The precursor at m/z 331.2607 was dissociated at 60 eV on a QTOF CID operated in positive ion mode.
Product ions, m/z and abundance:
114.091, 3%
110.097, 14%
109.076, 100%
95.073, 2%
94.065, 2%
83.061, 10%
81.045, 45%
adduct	[M+H]+
candidate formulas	C20H33F3 (0.0 ppm), C18H30N6 (+0.7 ppm), C22H34O2 (-7.4 ppm), C18H35FN2S (+8.9 ppm); 8 CHNOPSFCl formulas within 10 ppm
formula	C18H30N6
smiles	C(C1CCCN(C)C1c1cncn1C)N(C)Cc1cnn(CC)c1
